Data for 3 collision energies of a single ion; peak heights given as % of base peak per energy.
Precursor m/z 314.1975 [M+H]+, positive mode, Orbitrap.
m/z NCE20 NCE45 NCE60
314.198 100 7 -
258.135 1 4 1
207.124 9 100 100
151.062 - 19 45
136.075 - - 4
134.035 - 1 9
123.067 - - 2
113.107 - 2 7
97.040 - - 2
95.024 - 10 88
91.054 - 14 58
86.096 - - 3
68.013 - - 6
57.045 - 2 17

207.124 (C10H15N4O+) becomes the base peak at high energy, while 314.198 (C17H24N5O+) holds that role at low energy.
{"fragments": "207.124 C10H15N4O+, 151.062 C6H7N4O+, 91.054 C7H7+", "formula": "C17H23N5O", "smiles": "CCCCN(C)c1ncc(C(=O)NCc2ccccc2)c(N)n1", "name": "4-AMINO-N-BENZYL-2-[BUTYL(METHYL)AMINO]PYRIMIDINE-5-CARBOXAMIDE"}
